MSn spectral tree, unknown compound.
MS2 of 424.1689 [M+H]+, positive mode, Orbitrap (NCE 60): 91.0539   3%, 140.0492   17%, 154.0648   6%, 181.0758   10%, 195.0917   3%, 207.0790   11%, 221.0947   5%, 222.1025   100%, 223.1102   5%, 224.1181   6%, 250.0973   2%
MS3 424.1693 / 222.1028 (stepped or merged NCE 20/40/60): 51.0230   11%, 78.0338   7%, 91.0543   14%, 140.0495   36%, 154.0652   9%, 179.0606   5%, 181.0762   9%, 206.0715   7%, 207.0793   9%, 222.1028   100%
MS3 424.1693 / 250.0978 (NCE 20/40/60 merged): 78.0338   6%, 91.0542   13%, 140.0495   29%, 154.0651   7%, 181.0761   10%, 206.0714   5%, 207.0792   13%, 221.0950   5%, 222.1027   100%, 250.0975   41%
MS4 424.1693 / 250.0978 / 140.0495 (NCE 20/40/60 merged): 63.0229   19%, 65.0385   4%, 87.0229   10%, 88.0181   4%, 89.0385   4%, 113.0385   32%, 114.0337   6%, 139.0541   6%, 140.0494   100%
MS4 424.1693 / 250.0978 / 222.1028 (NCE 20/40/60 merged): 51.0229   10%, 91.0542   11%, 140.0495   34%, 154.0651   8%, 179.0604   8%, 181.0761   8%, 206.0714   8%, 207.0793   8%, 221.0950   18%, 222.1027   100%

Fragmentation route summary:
C21H20F2N7O+, minus C7H8F2N4O gives C14H12N3+
C21H20F2N7O+, minus C6H8F2N4 gives C15H12N3O+, minus CO gives C14H12N3+
{"formula": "C21H19F2N7O", "smiles": "C1CN(C(=O)c2cc(-c3ccccc3)nc3c2c(C)nn3C)Cc2nnc(C(F)F)n21"}
